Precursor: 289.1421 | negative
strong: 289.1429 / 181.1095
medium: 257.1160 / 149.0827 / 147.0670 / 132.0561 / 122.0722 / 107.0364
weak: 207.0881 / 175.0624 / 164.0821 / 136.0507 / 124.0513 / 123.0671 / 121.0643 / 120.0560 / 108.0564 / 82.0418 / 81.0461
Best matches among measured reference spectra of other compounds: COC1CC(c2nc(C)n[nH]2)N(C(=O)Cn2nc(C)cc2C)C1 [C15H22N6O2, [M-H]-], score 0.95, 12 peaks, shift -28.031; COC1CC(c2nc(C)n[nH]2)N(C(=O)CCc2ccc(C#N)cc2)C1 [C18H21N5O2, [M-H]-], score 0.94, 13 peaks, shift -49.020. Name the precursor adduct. [M-H]-. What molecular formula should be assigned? C13H18N6O2. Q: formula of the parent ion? C13H17N6O2-. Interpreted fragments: 181.1095 C8H13N4O-; 149.0827 C7H9N4-; 122.0722 C6H8N3-. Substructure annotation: amide, methoxy, pyrrolidine, pyrazole. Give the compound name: 5-[(2S,4R)-4-methoxy-1-(5-methyl-1H-pyrazole-4-carbonyl)pyrrolidin-2-yl]-3-methyl-1H-1,2,4-triazole. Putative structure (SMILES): COC1CC(c2nc(C)n[nH]2)N(C(=O)c2cn[nH]c2C)C1. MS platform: Bruker timsTOF Pro 2. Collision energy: 20/40/60 eV combined. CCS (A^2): 171.3.
